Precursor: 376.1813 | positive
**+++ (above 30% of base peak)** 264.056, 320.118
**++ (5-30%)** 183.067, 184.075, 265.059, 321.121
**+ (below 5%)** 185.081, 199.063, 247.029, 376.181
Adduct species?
[M+H]+
Neutral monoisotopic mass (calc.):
375.1729
Candidate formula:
C18H25N5O2S
What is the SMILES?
CCCCn1c(-c2cnn(C(C)(C)C)c2)nc2cc(S(N)(=O)=O)ccc21
Which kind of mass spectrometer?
Bruker timsTOF Pro 2
Energy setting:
40 eV
Collision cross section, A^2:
199.8
